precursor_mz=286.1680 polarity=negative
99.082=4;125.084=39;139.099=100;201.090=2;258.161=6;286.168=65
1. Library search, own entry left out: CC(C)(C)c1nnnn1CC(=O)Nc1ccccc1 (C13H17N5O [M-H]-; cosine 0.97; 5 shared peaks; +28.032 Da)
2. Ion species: [M-H]-
3. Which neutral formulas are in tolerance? C15H21N5O (+2.3 ppm), C9H23F2N5O3 (-5.6 ppm), C10H21F4N5 (+6.9 ppm); 10 CHNOPSFCl formulas within 10 ppm
4. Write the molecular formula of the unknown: C15H21N5O
5. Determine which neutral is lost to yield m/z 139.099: C9H9NO
6. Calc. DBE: 8
7. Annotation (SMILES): CCc1ccc(NC(=O)Cn2nnnc2C(C)(C)C)cc1
8. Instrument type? Bruker timsTOF Pro 2
9. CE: 20 eV
10. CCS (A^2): 180.9
